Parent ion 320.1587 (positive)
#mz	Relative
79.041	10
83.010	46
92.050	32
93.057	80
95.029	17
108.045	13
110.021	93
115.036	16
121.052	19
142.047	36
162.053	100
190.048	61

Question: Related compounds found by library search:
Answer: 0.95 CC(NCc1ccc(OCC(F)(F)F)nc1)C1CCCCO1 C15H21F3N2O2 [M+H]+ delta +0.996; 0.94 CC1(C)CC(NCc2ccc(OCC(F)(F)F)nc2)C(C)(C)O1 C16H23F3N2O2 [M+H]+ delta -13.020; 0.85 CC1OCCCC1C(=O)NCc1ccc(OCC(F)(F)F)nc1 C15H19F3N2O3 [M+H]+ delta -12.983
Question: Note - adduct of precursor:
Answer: [M+H]+
Question: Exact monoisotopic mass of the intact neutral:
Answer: 319.1508
Question: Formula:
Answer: C14H20F3N3O2
Question: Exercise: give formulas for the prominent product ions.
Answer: 190.048 C8H7F3NO+, 162.053 C7H7F3N+, 93.057 C6H7N+, 92.050 C6H6N+, 83.010 C2H2F3+
Question: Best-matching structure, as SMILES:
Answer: CC(C)NC(=O)CN(C)Cc1ccc(OCC(F)(F)F)nc1
Question: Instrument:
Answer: Bruker timsTOF Pro 2
Question: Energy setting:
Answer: 60 eV
Question: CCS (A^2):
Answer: 175.4
